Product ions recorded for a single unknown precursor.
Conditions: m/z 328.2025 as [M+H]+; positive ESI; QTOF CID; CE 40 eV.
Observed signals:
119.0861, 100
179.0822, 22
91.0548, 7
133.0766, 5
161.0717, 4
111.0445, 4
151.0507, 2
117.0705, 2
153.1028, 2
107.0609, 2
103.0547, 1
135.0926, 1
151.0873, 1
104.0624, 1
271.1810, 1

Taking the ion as [M+H]+, the neutral mass is 328.2025 - 1.0073 = 327.1952 Da.
My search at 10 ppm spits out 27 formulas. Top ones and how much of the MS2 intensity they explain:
C19H25N3O2 +1.7 ppm, 100%
C16H26FN3O3 -1.8 ppm, 97%
C12H22FN9O +6.4 ppm, 82%
C16H29N3O2S -8.6 ppm, 97%
Top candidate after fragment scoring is C19H25N3O2 at +1.7 ppm with RDBE 9.
Product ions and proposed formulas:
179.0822 C9H11N2O2+, loss of C10H15N
161.0717 C9H9N2O+, loss of C10H17NO
133.0766 C8H9N2+, loss of C11H17NO2
119.0861 C9H11+, loss of C10H15N3O2
91.0548 C7H7+, loss of C12H19N3O2; benzyl/tropylium
ID: Cc1ccc(CN(C)C(=O)C2CCCOC2c2ncc[nH]2)cc1C  FORMULA: C19H25N3O2
